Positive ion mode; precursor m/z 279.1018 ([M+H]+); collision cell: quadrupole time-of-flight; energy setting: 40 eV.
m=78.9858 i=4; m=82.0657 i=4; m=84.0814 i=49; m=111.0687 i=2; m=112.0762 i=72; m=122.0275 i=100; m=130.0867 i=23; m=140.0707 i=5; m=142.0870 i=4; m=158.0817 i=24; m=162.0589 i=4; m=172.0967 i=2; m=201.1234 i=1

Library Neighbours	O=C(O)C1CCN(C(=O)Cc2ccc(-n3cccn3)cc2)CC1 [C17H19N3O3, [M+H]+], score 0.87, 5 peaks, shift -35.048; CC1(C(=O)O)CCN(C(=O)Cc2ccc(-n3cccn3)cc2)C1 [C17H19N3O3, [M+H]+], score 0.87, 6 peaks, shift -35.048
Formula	C10H18N2O5S
Fragments	122.0275 C3H8NO2S+, 112.0762 C6H10NO+, 84.0814 C5H10N+
Smiles	CN(CC(=O)N1CCC(C)(C(=O)O)C1)S(C)(=O)=O
Name	3-methyl-1-[2-(N-methylmethanesulfonamido)acetyl]pyrrolidine-3-carboxylic acid
